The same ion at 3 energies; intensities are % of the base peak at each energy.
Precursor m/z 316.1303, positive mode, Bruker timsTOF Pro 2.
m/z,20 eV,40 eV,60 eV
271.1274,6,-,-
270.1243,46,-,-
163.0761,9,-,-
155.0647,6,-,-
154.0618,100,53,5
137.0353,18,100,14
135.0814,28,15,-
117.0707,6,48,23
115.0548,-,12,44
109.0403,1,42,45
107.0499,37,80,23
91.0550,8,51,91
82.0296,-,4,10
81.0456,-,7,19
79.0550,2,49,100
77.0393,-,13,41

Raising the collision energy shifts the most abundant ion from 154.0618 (C6H8N3O2+) to 79.0550 (C6H7+).
Question: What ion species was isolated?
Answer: [M+H]+
Question: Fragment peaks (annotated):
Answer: 270.1243 C15H16N3O2+; 154.0618 C6H8N3O2+; 137.0353 C6H5N2O2+; 135.0814 C9H11O+; 117.0707 C9H9+; 115.0548 C9H7+; 109.0403 C5H5N2O+; 107.0499 C7H7O+
Question: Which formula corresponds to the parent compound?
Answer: C16H17N3O4
Question: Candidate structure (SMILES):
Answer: CCC(NC(=O)c1ccc(OC)nn1)(C(=O)O)c1ccccc1
